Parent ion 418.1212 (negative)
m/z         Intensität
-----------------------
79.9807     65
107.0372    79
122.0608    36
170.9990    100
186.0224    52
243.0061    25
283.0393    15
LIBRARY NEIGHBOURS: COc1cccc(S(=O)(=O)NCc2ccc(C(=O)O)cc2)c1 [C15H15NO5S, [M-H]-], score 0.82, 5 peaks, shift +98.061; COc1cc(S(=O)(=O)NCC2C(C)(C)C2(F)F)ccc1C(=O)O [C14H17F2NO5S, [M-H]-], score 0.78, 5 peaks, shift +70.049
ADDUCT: [M+Cl]-
FORMULA: C17H25N3O5S
FRAGMENTS: 186.0224 C7H8NO3S-, 122.0608 C7H8NO-, 79.9807 H2NO2S-
GROUPS: amide, methoxy, tertiary amine, sulfonamide, benzene ring, pyrrolidine
SMILES: C=CCN1CCCC1CNC(=O)c1cc(S(N)(=O)=O)cc(OC)c1OC
NAME: Veralipride
INSTRUMENT: Orbitrap ID-X
COLLISION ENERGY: 60% (normalized)
